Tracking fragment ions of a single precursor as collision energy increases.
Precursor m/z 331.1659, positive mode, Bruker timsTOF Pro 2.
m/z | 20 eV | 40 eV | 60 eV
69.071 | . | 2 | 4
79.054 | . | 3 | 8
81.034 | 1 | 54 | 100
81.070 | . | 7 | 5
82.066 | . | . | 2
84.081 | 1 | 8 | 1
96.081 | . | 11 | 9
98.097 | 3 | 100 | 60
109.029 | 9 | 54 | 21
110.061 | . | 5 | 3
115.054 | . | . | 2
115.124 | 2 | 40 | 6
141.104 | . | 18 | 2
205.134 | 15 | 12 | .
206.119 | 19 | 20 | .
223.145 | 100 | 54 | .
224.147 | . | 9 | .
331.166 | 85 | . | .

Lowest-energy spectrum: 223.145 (C12H19N2O2+) on top. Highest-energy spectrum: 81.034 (C5H5O+) on top.
1. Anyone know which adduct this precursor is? [M+H]+
2. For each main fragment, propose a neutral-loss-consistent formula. 223.145 C12H19N2O2+; 206.119 C12H16NO2+; 205.134 C12H17N2O+; 141.104 C7H13N2O+; 115.124 C6H15N2+; 109.029 C6H5O2+; 98.097 C6H12N+; 96.081 C6H10N+
3. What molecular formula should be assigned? C18H22N2O4
4. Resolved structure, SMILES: O=C(Cc1ccoc1)NCC1CCCN(C(=O)Cc2ccoc2)C1
